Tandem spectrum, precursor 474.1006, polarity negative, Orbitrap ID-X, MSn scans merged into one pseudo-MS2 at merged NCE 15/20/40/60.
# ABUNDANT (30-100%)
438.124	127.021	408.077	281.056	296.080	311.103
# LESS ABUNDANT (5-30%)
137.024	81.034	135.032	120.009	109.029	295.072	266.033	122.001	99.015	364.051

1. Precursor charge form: [M+Cl]-
2. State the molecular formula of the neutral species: C21H21N5O4S
3. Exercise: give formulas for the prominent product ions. 438.124 C21H20N5O4S-; 408.077 C19H14N5O4S-; 364.051 C17H10N5O3S-
4. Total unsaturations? 14
5. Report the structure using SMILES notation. CCc1nnc2sc(-c3ccc(NC(=O)c4cc(OC)c(OC)c(OC)c4)cc3)nn12
